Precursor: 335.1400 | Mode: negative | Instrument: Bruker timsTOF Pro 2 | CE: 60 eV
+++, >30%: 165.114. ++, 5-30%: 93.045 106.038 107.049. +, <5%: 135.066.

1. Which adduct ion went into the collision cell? [M+Cl]-
2. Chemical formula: C15H20N6O
3. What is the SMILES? Cc1cncc(NC(=O)N2CCN(C)C(c3ncc[nH]3)C2)c1
